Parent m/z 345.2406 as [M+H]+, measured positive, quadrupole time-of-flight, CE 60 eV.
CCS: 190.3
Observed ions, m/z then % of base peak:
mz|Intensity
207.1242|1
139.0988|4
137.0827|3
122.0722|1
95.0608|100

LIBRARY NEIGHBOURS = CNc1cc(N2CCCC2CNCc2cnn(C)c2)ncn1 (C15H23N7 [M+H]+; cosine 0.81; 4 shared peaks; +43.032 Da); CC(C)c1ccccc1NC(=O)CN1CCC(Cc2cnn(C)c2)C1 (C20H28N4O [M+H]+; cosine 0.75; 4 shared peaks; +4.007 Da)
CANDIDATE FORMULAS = C16H33N4O2P (-2.3 ppm), C18H28N6O (+2.5 ppm), C17H33ClN4O (-2.8 ppm), C17H32N2O5 (+6.4 ppm), C15H32N6OS (-7.3 ppm); 17 CHNOPSFCl formulas within 10 ppm
FORMULA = C18H28N6O
FRAGMENTS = 139.0988 C6H11N4+; 137.0827 C6H9N4+; 95.0608 C5H7N2+
GROUPS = imidazole; pyrimidine
SMILES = CC(C)C1OCCCC1Nc1ccnc(N(C)Cc2nccn2C)n1
NAME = N2-methyl-N2-[(1-methyl-1H-imidazol-2-yl)methyl]-N4-[2-(propan-2-yl)oxan-3-yl]pyrimidine-2,4-diamine
